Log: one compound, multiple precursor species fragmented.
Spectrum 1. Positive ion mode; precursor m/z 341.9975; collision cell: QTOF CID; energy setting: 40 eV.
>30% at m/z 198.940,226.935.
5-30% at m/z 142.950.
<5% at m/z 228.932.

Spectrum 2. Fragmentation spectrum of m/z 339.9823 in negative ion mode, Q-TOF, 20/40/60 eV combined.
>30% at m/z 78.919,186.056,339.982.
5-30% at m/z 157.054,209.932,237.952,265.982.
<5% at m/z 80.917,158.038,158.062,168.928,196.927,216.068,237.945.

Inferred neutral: 340.9902 from 341.9975 as [M+H]+; 340.9896 from 339.9823 as [M-H]-
Question: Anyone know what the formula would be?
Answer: C13H12BrNO5
Question: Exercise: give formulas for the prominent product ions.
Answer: from the [M-H]- precursor, 265.982 C11H9BrNO2-, 237.952 C9H5BrNO2-, 209.932 C8H3BrO2-, 186.056 C11H8NO2-, 78.919 Br-
Question: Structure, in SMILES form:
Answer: O=C(O)C1CCCN1C(=O)c1cc(Br)c2c(c1)OCO2
Question: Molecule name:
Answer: (2R)-1-(7-bromo-1,3-dioxaindane-5-carbonyl)pyrrolidine-2-carboxylic acid
